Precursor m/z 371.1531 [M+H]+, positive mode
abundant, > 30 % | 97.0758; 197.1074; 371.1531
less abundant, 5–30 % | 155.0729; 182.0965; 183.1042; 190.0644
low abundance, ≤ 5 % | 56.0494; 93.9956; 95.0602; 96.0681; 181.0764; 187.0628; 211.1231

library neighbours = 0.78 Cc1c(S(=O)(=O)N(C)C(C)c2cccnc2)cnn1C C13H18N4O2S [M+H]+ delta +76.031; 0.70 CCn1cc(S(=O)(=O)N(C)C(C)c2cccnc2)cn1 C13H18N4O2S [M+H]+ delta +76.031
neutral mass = 370.1463
formula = C19H22N4O2S
fragments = 197.1074 C13H13N2+; 190.0644 C6H12N3O2S+; 97.0758 C5H9N2+
smiles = Cc1cnn(C)c1S(=O)(=O)N(C)C(C)c1cccc(-c2ccncc2)c1
instrument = Orbitrap ID-X
collision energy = NCE 20/45/60 merged
